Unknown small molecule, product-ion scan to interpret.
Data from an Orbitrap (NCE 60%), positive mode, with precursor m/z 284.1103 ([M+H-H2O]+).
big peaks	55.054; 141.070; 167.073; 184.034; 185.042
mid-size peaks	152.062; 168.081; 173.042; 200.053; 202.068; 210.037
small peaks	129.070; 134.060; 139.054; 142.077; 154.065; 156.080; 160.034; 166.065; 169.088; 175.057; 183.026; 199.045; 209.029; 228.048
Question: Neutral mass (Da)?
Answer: 301.1136
Question: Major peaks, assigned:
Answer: 185.042 C12H9S+, 167.073 C12H9N+, 55.054 C4H7+
Question: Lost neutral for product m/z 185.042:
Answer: C5H9NO
Question: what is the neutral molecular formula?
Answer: C17H19NO2S
Question: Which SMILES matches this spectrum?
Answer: O=C(CC1CC1)NCC(O)c1ccc(-c2cccs2)cc1
